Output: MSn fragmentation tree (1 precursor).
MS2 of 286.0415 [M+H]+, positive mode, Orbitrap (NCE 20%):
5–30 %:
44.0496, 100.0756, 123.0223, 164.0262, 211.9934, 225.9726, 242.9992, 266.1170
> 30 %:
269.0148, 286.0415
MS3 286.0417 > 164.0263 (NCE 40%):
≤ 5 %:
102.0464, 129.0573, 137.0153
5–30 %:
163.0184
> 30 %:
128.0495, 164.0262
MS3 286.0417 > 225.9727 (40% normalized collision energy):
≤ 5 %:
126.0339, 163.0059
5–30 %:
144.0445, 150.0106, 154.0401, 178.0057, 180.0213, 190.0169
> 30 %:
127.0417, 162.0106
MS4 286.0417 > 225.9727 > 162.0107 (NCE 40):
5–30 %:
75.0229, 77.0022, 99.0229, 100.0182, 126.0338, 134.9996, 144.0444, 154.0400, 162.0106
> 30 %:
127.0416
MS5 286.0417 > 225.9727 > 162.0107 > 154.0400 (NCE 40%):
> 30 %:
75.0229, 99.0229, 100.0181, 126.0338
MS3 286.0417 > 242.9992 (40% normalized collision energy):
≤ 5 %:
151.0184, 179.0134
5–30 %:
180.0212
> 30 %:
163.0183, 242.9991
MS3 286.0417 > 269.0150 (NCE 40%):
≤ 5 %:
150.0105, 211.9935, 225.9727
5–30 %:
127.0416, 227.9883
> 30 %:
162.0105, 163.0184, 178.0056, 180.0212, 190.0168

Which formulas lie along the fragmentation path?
C11H13ClN3O2S+ -(C2H6N2O2S)-> C9H7ClN+
C11H13ClN3O2S+ -(C2H8N2)-> C9H5ClNO2S+ -(O2S)-> C9H5ClN+
C11H13ClN3O2S+ -(C2H5N)-> C9H8ClN2O2S+
C11H13ClN3O2S+ -(H3N)-> C11H10ClN2O2S+
Question: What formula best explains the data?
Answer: C11H12ClN3O2S
Question: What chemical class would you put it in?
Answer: Isoquinolines and derivatives
Question: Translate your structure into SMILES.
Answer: NCCNS(=O)(=O)c1ccc(Cl)c2ccncc12
